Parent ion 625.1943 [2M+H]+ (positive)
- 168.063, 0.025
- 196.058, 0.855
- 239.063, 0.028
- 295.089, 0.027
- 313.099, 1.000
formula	C14H14F2N2O4
precursor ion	C28H29F4N4O8+
name	2-{[1-(2,6-difluorophenyl)-5-oxopyrrolidin-3-yl]carbamoyl}-2-methylacetic acid
smiles	CC(C(=O)O)C(=O)NC1CC(=O)N(c2c(F)cccc2F)C1
instrument	Bruker timsTOF Pro 2
collision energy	stepped 20/40/60 eV
ccs	228.8
